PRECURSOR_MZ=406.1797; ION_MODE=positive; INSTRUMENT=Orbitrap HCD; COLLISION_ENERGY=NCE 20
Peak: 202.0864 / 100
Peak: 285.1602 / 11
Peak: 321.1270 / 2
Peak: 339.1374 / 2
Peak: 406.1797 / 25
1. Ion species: [M+H]+
2. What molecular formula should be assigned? C20H27N3O4S
3. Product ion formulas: 285.1602 C17H21N2O2+; 202.0864 C12H12NO2+
4. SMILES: O=C1CCCN1Cc1ccc(C(=O)N2CCCC(N3CCCS3(=O)=O)C2)cc1
